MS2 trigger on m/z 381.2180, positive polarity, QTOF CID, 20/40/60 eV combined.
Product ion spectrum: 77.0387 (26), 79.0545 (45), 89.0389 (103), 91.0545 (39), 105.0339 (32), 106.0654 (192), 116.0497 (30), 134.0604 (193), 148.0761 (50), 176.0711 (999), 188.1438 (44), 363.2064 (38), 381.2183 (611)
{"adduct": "[M+H]+", "formula": "C23H28N2O3", "smiles": "CC(=O)NCc1ccc(C(=O)N2CCCC(CO)(Cc3ccccc3)C2)cc1"}
